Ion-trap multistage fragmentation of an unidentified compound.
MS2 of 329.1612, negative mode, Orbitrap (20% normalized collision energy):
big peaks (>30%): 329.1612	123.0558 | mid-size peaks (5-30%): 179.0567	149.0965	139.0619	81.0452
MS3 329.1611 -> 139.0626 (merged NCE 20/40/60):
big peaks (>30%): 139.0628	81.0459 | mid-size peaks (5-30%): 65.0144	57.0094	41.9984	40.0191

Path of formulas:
C17H21N4O3- -(C12H14O2)-> C5H7N4O-
Determine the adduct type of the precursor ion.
[M-H]-
Top-ranked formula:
C17H22N4O3
Which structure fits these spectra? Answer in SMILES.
Cc1ccc(C(C)C)c(OCC(=O)NNC(=O)c2cc(C)[nH]n2)c1
